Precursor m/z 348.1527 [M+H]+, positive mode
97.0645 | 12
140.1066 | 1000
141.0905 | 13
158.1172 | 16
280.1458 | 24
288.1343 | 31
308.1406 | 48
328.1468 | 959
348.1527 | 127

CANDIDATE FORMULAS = C15H20F3N3O3 (-0.7 ppm), C17H24ClF2NO2 (-2.7 ppm), C12H21F4N3O4 (-4.0 ppm); 31 CHNOPSFCl formulas within 5 ppm
FORMULA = C15H20F3N3O3
RDBE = 6
SMILES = Cn1cc(CC(=O)N2CCCC(CCC(=O)O)C2)c(C(F)(F)F)n1
INSTRUMENT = Orbitrap ID-X
COLLISION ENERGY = 20% (normalized)
